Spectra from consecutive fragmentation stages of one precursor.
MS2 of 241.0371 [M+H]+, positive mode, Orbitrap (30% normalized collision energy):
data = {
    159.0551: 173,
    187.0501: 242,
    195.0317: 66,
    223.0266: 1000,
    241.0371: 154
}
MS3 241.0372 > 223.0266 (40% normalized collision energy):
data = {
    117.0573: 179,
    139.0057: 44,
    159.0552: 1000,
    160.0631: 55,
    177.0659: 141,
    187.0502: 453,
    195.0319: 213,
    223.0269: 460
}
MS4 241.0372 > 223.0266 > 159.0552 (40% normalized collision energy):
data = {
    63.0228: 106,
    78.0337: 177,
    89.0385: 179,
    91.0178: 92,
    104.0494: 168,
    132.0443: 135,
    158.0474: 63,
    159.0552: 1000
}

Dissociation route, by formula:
C10H10ClN2O3+ -(H2O)-> C10H8ClN2O2+ -(CHClO)-> C9H7N2O+
Predicted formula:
C10H9ClN2O3
Output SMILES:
O=C(O)c1ccc(Cl)c(N2CCNC2=O)c1
Library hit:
4-chloro-3-(2-oxoimidazolidin-1-yl)benzoic acid
